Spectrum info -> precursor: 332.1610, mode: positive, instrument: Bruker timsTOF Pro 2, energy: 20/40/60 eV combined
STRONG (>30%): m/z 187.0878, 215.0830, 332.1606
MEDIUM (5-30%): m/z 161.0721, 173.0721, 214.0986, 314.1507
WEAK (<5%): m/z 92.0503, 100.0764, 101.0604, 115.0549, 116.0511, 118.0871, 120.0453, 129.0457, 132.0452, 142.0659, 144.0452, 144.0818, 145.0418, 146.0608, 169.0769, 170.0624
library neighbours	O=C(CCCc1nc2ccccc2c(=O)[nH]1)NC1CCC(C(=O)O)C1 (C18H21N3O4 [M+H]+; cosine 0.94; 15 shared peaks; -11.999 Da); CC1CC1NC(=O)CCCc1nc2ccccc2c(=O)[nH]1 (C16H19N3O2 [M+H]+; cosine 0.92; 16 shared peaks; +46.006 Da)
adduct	[M+H]+
neutral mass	331.1532
formula	C17H21N3O4
fragments	314.1507 C17H20N3O3+, 215.0830 C12H11N2O2+, 214.0986 C12H12N3O+, 187.0878 C11H11N2O+, 173.0721 C10H9N2O+, 161.0721 C9H9N2O+, 144.0452 C9H6NO+, 120.0453 C7H6NO+
neutral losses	H2O (water) to 314.1507
groups	carboxylic acid; amide; benzene ring; pyrimidine
smiles	CC(CCC(=O)O)NC(=O)CCCc1nc2ccccc2c(=O)[nH]1
